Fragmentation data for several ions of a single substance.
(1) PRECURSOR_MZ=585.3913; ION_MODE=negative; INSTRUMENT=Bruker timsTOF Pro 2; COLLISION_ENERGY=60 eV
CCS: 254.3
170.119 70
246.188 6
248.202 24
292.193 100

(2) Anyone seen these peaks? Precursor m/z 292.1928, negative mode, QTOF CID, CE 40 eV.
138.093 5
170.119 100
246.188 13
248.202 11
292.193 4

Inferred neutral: 293.1993 from 585.3913 as [2M-H]-; 293.2001 from 292.1928 as [M-H]-
{"formula": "C17H27NO3", "fragments": "from the [2M-H]- precursor, 292.193 C17H26NO3-; 248.202 C16H26NO-; 246.188 C16H24NO-; 170.119 C9H16NO2-", "smiles": "O=C(NC(CC1CCCCC1)C(=O)O)C1CCC2CC2C1"}
